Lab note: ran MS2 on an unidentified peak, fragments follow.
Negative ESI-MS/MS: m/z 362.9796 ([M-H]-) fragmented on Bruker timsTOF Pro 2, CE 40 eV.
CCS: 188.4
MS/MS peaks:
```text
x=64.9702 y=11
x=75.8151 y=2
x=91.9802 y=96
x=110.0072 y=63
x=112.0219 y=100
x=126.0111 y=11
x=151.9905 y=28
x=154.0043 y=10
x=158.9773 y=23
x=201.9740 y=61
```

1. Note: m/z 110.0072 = C5H4NS-
2. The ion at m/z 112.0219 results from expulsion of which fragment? C8H7Cl2NO2S
3. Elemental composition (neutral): C13H14Cl2N2O2S2
4. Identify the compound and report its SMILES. Cc1cnc(CCNS(=O)(=O)Cc2ccc(Cl)cc2Cl)s1
